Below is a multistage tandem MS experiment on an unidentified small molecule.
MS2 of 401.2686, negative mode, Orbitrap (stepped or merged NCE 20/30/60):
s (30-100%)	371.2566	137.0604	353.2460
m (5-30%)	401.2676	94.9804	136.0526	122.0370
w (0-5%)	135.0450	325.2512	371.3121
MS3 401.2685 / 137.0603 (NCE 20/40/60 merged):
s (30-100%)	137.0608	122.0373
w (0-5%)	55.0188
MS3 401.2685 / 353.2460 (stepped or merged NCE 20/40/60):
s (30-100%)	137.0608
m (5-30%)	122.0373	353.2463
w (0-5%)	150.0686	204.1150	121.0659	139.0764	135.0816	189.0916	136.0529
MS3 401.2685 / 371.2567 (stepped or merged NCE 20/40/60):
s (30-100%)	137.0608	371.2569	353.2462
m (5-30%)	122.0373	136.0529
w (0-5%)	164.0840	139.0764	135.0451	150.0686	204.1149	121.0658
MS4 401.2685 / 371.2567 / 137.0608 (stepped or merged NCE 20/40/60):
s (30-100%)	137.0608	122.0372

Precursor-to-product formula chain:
C25H37O4-, minus CH4O2 gives C24H33O2-
C25H37O4-, minus CH2O gives C24H35O3-
Adduct	[M-H]-
Formula	C25H38O4
Smiles	CC1=CCC2(C)C(=O)C(O)=C(C(C)CO)C2CC=C(C)C(O)CCC(C)=CCC1
Name	Terpestacin
